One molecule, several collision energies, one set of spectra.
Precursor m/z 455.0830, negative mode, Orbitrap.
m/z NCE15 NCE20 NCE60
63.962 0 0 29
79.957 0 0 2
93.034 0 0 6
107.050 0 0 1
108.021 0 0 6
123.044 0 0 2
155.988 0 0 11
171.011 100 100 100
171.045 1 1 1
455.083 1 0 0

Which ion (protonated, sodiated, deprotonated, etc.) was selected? [M-H]-. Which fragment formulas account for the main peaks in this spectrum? 63.962 O2S-. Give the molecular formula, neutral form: C23H21ClN2O4S. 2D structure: COc1ccc(S(=O)(=O)N2CCCc3cc(NC(=O)c4ccccc4Cl)ccc32)cc1.
